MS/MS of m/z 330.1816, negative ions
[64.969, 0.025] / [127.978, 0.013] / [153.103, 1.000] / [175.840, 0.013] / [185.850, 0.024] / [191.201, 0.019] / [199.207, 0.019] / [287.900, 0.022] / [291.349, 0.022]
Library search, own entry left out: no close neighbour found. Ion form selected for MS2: [M-H]-. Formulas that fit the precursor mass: C12H26N7O2P (+1.0 ppm), C18H25N3O3 (-2.2 ppm), C10H27ClFN7O2 (-3.0 ppm); 25 CHNOPSFCl formulas within 10 ppm. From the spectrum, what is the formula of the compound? C18H25N3O3. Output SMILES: COc1cc(C)cc(CNC(=O)N2CCCC2C(=O)NC2CC2)c1. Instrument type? Bruker timsTOF Pro 2. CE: 40 eV. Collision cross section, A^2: 202.2.
